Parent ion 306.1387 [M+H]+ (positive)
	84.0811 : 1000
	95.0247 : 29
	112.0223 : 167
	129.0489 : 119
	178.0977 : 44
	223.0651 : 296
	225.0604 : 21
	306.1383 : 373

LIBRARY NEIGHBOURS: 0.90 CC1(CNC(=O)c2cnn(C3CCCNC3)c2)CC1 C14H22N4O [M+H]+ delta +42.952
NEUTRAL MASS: 305.1310
CANDIDATE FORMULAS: C14H19N5OS (+1.3 ppm), C11H17F2N5O3 (+4.8 ppm), C10H19N5O6 (-6.9 ppm); 27 CHNOPSFCl formulas within 10 ppm
FORMULA: C14H19N5OS
FRAGMENTS: 223.0651 C9H11N4OS+, 112.0223 C5H6NS+, 84.0811 C5H10N+
SMILES: O=C(NCCc1nccs1)c1ccn(C2CCCNC2)n1
INSTRUMENT: Bruker timsTOF Pro 2
COLLISION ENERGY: stepped 20/40/60 eV
CCS: 177.0
